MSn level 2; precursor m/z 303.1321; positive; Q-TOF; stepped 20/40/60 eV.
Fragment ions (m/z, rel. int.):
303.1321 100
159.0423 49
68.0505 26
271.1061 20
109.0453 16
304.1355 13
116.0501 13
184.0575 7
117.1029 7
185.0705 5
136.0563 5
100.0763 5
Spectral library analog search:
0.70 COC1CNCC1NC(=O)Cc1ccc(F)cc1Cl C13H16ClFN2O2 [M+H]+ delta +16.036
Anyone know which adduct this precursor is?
[M+H]+
Molecular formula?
C14H17F3N2O2
Determine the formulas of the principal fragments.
271.1061 C13H14F3N2O+, 159.0423 C8H6F3+, 117.1029 C5H13N2O+, 109.0453 C7H6F+, 68.0505 C4H6N+
Losses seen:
CH4O (methanol) to 271.1061
Q: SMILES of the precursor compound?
COC1CNCC1NC(=O)Cc1ccccc1C(F)(F)F
Name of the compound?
N-(4-methoxypyrrolidin-3-yl)-2-[2-(trifluoromethyl)phenyl]acetamide
